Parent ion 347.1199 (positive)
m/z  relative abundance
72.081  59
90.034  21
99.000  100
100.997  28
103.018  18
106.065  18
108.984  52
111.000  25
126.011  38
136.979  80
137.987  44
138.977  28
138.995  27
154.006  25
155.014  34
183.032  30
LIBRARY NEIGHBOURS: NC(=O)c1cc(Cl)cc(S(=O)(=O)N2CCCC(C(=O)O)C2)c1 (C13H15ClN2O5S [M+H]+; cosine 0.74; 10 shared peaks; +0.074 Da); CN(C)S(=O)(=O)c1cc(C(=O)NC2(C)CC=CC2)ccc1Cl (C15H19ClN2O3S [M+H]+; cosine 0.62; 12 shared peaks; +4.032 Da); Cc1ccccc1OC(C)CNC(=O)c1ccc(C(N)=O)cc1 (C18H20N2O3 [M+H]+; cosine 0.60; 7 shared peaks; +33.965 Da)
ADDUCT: [M+H]+
CANDIDATE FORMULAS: C13H22N4O3S2 (-2.0 ppm), C15H23ClN2O3S (+2.4 ppm), C12H22Cl2F2N4O (-3.6 ppm), C21H18N2OS (-3.9 ppm), C15H20ClFN2O4 (+8.8 ppm); 91 CHNOPSFCl formulas within 10 ppm
FORMULA: C15H23ClN2O3S
PRECURSOR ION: C15H24ClN2O3S+
FRAGMENTS: 137.987 C7H3ClO+; 136.979 C7H2ClO+; 126.011 C6H5ClN+; 108.984 C6H2Cl+; 72.081 C4H10N+
SMILES: CCN(CC)S(=O)(=O)c1cc(C(=O)NC(C)(C)C)ccc1Cl
INSTRUMENT: Bruker timsTOF Pro 2
COLLISION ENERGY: 60 eV
CCS: 183.8
